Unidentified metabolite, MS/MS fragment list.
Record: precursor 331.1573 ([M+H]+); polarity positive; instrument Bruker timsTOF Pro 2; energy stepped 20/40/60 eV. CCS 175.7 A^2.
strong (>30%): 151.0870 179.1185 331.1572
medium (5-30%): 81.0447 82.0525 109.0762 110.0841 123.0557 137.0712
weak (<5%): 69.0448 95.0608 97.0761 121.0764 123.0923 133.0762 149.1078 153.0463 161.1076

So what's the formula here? C17H19FN4O2. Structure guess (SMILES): CCn1ccnc1C1OCCCC1Nc1nc2cc(F)ccc2o1.
